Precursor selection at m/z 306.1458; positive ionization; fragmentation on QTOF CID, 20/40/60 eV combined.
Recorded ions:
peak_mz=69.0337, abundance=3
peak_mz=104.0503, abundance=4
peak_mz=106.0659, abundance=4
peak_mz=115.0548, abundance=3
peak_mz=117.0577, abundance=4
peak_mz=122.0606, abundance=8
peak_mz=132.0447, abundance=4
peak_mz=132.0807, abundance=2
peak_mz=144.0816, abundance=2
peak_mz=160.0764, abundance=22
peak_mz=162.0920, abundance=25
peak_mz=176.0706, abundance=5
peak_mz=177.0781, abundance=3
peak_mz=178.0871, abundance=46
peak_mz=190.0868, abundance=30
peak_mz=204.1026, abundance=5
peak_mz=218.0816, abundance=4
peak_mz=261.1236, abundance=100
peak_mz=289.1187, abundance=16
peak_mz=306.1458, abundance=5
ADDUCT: [M+H]+
NEUTRAL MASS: 305.1376
CANDIDATE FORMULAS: C15H25ClFNS (+1.6 ppm), C18H18F3N (-2.0 ppm), C15H19N3O4 (+3.2 ppm), C13H24FN3S2 (-3.4 ppm), C16H20FN3S (+7.6 ppm); 27 CHNOPSFCl formulas within 10 ppm
FORMULA: C15H19N3O4
FRAGMENTS: 289.1187 C15H17N2O4+; 261.1236 C14H17N2O3+; 204.1026 C12H14NO2+; 190.0868 C11H12NO2+; 178.0871 C10H12NO2+; 162.0920 C10H12NO+; 160.0764 C10H10NO+; 122.0606 C7H8NO+
SMILES: CC(NC(=O)COc1ccc(N2CCCC2=O)cc1)C(N)=O
NAME: 2-{2-[4-(2-oxopyrrolidin-1-yl)phenoxy]acetamido}propanamide
